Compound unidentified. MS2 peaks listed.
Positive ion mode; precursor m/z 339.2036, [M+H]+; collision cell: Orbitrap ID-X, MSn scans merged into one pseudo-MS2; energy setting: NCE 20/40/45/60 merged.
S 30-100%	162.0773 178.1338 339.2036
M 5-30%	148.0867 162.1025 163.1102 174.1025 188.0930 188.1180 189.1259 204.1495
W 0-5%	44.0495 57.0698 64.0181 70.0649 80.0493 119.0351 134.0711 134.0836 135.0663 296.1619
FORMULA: C17H22N8
SMILES: CC(C)(C)c1ccc(N2CCN(c3ncnc4[nH]ncc34)CC2)nn1
